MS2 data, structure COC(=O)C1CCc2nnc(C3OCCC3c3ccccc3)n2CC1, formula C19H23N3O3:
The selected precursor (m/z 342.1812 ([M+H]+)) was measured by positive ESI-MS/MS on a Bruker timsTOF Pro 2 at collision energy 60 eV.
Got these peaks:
Faint: [77.0398 [C6H5+] / 109.0765 / 120.0553 [C6H6N3+] / 122.0722 [C6H8N3+] / 141.0707 / 149.0957 [C10H13O+] / 210.1039 [C13H12N3+]]
Moderate: [105.0346 / 108.0567 [C5H6N3+] / 115.0549 [C9H7+] / 117.0708 [C9H9+] / 128.0624 [C10H8+] / 129.0701 [C10H9+] / 134.0712 [C7H8N3+] / 136.0880 [C7H10N3+] / 148.0876 [C8H10N3+] / 164.0833 [C8H10N3O+] / 196.1087 [C9H14N3O2+] / 252.1500 [C16H18N3+]]
Intense: [91.0549 [C7H7+]]
Collision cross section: 176.2
